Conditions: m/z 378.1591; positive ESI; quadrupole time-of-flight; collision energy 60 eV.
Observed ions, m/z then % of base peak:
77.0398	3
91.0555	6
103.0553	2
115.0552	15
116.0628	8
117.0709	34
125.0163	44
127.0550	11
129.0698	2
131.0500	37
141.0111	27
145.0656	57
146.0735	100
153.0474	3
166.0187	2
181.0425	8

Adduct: [M+H]+
Neutral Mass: 377.1506
Diagnostic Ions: 125.0163 = chlorobenzyl, 91.0555 = benzyl/tropylium, 77.0398 = phenyl
Formula: C19H24ClN3O3
Smiles: C1(NC(=O)CCc2nc(C(C)(C)C)no2)CCCOc2c(Cl)cccc21
